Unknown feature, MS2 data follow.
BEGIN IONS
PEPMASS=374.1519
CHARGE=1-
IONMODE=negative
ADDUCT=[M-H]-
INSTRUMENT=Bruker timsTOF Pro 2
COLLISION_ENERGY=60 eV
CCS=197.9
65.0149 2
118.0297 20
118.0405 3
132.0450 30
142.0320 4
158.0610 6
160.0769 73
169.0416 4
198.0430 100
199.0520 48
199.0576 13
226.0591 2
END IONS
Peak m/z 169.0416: C10H5N2O-
Loss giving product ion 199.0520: C11H13NO
Formula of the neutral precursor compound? C22H21N3O3
From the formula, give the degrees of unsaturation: 14
Compound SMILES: COc1ccc(C2CCCN2Cc2nc3c(oc4ccccc43)c(=O)[nH]2)cc1
